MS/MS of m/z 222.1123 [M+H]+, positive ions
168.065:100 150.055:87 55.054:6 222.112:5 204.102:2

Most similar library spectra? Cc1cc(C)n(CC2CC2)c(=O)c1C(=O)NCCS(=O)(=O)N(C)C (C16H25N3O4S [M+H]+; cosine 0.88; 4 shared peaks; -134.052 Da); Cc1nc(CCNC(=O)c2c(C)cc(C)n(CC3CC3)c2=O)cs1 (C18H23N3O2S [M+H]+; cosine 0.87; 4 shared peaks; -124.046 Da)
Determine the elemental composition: C12H15NO3
Calculated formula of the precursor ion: C12H16NO3+
Major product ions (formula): 168.065 C8H10NO3+; 150.055 C8H8NO2+; 55.054 C4H7+
How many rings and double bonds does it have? 6
SMILES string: Cc1cc(C)c(C(=O)O)c(OC2CCC2)n1
MS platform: Orbitrap ID-X
Energy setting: NCE 15%
